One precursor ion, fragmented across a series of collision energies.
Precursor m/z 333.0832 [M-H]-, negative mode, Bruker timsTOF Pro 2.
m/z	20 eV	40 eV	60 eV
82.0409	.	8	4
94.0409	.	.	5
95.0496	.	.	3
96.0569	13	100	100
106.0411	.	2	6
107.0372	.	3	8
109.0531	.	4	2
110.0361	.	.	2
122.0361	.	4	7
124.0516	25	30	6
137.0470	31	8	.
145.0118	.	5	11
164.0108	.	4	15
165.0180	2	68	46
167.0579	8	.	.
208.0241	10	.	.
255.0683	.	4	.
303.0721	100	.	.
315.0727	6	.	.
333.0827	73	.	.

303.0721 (C14H12FN4OS-) dominates at low energy and 96.0569 (C4H6N3-) at high energy.
{"fragments": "303.0721 C14H12FN4OS-; 165.0180 C9H6FS-; 164.0108 C9H5FS-; 145.0118 C9H5S-; 137.0470 C5H5N4O-; 124.0516 C5H6N3O-; 96.0569 C4H6N3-", "formula": "C15H15FN4O2S", "name": "4-fluoro-N-[(1S)-2-hydroxy-1-(5-methyl-1H-1,2,4-triazol-3-yl)ethyl]-3-methyl-1-benzothiophene-2-carboxamide", "smiles": "c12cccc(F)c1c(C)c(C(=O)NC(CO)c1n[nH]c(C)n1)s2"}
